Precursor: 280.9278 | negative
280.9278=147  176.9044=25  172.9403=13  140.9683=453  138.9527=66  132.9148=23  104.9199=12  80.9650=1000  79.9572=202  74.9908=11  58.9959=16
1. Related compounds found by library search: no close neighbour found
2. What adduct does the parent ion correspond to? [M-H]-
3. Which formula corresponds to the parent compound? C4H10O6S4
4. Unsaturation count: 0
5. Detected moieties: sulfonic acid
6. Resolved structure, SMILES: O=S(=O)(O)CCSSCCS(=O)(=O)O
7. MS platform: Orbitrap ID-X, MSn scans merged into one pseudo-MS2
8. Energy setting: merged NCE 20/30/40/60
